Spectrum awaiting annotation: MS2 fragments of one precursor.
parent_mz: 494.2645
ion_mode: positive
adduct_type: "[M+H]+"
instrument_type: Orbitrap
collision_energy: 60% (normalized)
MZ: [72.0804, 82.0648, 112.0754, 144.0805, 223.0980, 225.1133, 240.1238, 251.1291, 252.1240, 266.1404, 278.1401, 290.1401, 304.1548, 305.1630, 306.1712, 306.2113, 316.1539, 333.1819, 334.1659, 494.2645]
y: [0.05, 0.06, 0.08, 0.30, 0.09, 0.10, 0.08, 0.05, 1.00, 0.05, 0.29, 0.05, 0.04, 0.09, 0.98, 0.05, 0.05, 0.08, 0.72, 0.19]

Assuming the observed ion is [M+H]+, M is 494.2645 - 1.0073 = 493.2572 Da.
Elemental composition C29H31N7O (-3.6 ppm, RDBE 18), picked from 85 formulas within 5 ppm.
Peak-by-peak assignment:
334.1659 C19H20N5O+, loss of C10H12N2
306.1712 C18H20N5+, loss of C11H12N2O
278.1401 C16H16N5+, loss of C13H16N2O
252.1240 C14H14N5+, loss of C15H18N2O
144.0805 C10H10N+, loss of C19H22N6O
Solution: 1-{3,4-DIMETHYL-2-PHENYL-2H-PYRAZOLO[3,4-D]PYRIDAZIN-7-YL}-N-[2-(1H-INDOL-3-YL)ETHYL]PIPERIDINE-4-CARBOXAMIDE (C29H31N7O), SMILES Cc1nnc(N2CCC(C(=O)NCCc3c[nH]c4ccccc34)CC2)c2nn(-c3ccccc3)c(C)c12.
